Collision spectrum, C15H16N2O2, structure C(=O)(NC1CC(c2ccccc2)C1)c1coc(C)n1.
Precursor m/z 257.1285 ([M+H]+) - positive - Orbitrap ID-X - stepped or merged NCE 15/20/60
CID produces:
| m/z | rel. int. | ion |
|---|---|---|
| 54.0337 | 22 | C3H4N+ |
| 91.0540 | 822 | C7H7+ |
| 103.0540 | 26 | C8H7+ |
| 115.0540 | 45 | C9H7+ |
| 116.0619 | 129 | C9H8+ |
| 127.0499 | 229 | C5H7N2O2+ |
| 128.0618 | 21 | C10H8+ |
| 129.0696 | 74 | C10H9+ |
| 131.0852 | 999 | C10H11+ |
| 257.1287 | 89 | C15H17N2O2+ |
